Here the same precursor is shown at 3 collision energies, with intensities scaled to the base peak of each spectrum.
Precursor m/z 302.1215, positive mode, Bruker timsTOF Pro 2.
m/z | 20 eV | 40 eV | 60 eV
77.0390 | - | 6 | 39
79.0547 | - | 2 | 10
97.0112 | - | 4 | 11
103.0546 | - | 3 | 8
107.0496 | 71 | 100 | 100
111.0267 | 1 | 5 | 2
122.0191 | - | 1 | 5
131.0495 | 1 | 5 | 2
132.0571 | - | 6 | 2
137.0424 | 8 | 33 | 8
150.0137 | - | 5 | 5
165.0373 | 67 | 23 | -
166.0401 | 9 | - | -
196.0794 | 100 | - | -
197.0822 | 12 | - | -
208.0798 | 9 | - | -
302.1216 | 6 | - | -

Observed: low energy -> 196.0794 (C10H14NOS+) base peak; high energy -> 107.0496 (C7H7O+) base peak.
Anyone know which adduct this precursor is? [M+H]+. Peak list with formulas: 196.0794 C10H14NOS+; 165.0373 C9H9OS+; 137.0424 C8H9S+; 107.0496 C7H7O+; 97.0112 C5H5S+; 77.0390 C6H5+. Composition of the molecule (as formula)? C17H19NO2S. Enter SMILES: Cc1ccsc1C1CC1C(=O)N(C)Cc1ccc(O)cc1. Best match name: N-[(4-hydroxyphenyl)methyl]-N-methyl-2-(3-methylthiophen-2-yl)cyclopropane-1-carboxamide.
